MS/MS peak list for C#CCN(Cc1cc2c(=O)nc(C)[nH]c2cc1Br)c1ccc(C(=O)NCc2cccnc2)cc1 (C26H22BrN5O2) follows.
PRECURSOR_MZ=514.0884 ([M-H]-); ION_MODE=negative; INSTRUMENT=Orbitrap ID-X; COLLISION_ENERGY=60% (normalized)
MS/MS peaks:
78.9186 100 Br-
103.0299 2
133.0405 4 C7H5N2O-
238.0978 23 C14H12N3O-
249.9737 55
250.9817 7 C10H8BrN2O-
281.9635 4
474.0547 5 C23H17BrN5O2-
